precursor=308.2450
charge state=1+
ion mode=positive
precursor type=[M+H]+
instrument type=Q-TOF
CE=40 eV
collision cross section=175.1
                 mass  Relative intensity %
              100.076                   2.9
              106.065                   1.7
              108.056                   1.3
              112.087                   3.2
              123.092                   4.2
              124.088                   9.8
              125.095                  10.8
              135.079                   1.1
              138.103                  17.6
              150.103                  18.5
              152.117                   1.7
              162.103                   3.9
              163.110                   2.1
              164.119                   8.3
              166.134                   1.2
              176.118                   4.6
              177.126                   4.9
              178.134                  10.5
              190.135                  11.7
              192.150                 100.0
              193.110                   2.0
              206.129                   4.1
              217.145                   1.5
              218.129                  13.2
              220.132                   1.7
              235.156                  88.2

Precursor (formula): C16H30N5O+. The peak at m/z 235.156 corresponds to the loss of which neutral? C4H11N. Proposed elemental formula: C16H29N5O. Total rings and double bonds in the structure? 5. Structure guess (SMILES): [nH]1nc(CC2CCN(C(=O)N(C)C(C)C)CC2)nc1C(C)C.
